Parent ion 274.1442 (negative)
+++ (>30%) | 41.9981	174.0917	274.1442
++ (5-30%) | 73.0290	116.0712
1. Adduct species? [M-H]-
2. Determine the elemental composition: C16H21NO3
3. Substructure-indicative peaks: 41.9981 = cyanate
4. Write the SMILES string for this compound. CC(NC(=O)C1CCc2ccccc2C1)C(C)C(=O)O
5. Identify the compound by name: 2-methyl-3-[(1,2,3,4-tetrahydronaphthalen-2-yl)formamido]butanoic acid
6. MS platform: Orbitrap ID-X
7. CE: merged NCE 20/30/60
